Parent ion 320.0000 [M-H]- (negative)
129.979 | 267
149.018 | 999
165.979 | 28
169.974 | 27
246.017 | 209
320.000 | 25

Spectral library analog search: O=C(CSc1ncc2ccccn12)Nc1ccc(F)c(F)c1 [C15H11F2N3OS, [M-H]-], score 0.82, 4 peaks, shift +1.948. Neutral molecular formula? C13H11N3OS3. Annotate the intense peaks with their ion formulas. 149.018 C7H5N2S-, 129.979 C4H4NS2-. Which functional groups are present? amide, thioether, benzene ring, thiazole. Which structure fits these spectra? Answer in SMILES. Cc1csc(SCC(=O)Nc2nc3ccccc3s2)n1. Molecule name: N-(1,3-benzothiazol-2-yl)-2-[(4-methyl-1,3-thiazol-2-yl)sulfanyl]acetamide. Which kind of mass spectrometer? Orbitrap ID-X. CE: NCE 30.
